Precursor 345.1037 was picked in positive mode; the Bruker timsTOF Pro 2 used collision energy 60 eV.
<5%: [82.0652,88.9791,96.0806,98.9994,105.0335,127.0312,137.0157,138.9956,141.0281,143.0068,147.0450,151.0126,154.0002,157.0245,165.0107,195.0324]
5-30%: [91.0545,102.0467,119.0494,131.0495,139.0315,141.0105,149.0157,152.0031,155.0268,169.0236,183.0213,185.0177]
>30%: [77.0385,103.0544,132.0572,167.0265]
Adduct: [M+H]+
Formula: C15H21ClN2O3S
Smiles: CC1Cc2cc(S(=O)(=O)N3CCC(N)CC3C)cc(Cl)c2O1
